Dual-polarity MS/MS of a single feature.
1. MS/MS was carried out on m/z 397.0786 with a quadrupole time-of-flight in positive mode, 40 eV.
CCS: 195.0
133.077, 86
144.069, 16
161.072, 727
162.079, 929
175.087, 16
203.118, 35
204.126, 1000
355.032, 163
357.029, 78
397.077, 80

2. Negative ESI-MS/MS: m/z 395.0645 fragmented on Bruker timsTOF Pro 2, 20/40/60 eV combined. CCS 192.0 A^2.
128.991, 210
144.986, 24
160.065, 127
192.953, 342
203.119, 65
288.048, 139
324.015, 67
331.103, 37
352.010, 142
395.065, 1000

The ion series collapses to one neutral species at 396.0713 from 397.0786 as [M+H]+; 396.0718 from 395.0645 as [M-H]-.
FORMULA: C18H18ClFN2O3S
FRAGMENTS: from the [M-H]- precursor, 352.010 C15H10ClFN2O3S-, 203.119 C12H15N2O-, 192.953 C6H3ClFO2S-, 160.065 C9H8N2O-, 128.991 C6H3ClF-
SMILES: O=S(=O)(Nc1ccc2c(c1)CCC(=O)N2CCC)c1ccc(Cl)c(F)c1
